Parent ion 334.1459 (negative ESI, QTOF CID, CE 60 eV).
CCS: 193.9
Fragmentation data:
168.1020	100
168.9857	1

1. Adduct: [M-H]-
2. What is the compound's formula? C18H22FNO4
3. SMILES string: O=C(O)C(CNC(=O)C1CC1C1CCOCC1)c1ccc(F)cc1
